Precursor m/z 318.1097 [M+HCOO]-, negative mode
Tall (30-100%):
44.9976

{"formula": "C14H15N3O3", "rdbe": "9", "smiles": "CN1C(=O)CCC(N2Cc3c(N)cccc3C2=O)C1=O", "instrument": "Orbitrap ID-X", "collision_energy": "20% (normalized)"}
